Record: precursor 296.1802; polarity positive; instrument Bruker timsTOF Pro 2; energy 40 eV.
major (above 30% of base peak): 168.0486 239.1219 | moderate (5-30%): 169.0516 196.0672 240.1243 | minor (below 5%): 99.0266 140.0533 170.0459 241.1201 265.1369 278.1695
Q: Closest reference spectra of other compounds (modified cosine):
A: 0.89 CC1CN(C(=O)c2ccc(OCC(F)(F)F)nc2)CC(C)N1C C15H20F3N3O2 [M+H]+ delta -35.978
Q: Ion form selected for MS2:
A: [M+H]+
Q: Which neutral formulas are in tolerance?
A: C14H30ClNOS (-2.5 ppm), C15H25N3OS (+3.7 ppm), C17H26ClNO (+8.9 ppm), C8H22FN9S (+8.9 ppm), C12H21N7O2 (-9.3 ppm); 16 CHNOPSFCl formulas within 10 ppm
Q: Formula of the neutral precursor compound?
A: C15H25N3OS
Q: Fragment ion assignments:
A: 239.1219 C12H19N2OS+, 196.0672 C9H12N2OS+, 168.0486 C8H10NOS+
Q: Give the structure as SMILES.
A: CC(C)Cc1nc(C(=O)N2CC(C)N(C)C(C)C2)cs1
